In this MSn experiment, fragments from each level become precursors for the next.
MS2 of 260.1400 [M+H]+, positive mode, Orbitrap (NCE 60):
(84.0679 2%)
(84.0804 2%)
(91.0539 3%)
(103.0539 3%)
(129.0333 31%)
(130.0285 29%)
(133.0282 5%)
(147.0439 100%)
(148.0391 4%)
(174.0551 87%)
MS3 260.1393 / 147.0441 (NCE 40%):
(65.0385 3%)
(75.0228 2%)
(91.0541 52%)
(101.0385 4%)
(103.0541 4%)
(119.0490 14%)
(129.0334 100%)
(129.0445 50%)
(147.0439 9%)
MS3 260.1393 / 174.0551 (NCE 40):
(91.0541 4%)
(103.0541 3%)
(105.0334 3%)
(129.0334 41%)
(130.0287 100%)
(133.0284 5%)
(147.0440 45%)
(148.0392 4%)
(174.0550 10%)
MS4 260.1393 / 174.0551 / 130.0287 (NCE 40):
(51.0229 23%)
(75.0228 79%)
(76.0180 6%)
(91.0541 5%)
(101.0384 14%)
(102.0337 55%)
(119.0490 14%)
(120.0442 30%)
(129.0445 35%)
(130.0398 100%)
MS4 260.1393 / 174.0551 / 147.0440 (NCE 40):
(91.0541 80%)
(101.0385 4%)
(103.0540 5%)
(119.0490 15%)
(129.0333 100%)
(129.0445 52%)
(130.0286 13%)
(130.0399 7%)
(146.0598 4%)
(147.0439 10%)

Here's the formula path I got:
C14H18N3O2+, minus C4H10N2 gives C10H8NO2+, minus C2H4O gives C8H4NO+
C14H18N3O2+, minus C4H10N2 gives C10H8NO2+, minus CHN gives C9H7O2+
Formula	C14H17N3O2
Smiles	O=C1c2ccccc2C(=O)N1CCN1CCNCC1
